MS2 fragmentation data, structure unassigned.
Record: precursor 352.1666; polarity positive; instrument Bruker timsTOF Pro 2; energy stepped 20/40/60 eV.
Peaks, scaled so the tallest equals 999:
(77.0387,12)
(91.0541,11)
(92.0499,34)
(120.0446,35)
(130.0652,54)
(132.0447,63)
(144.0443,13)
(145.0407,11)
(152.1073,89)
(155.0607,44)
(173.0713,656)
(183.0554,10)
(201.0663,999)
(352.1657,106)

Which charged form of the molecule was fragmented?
[M+H]+
Neutral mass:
351.1583
PRECURSOR_FORMULA:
C20H22N3O3+
Can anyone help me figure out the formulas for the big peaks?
201.0663 C11H9N2O2+, 173.0713 C10H9N2O+, 152.1073 C9H14NO+
Formula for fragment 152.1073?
C9H14NO+
Mass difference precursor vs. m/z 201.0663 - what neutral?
C9H13NO
What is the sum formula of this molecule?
C20H21N3O3
Determine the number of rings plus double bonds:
12
Groups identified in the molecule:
amide, benzene ring, pyrimidine
Proposed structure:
Cc1ccc(OCCNC(=O)CCc2nc3ccccc3c(=O)[nH]2)cc1
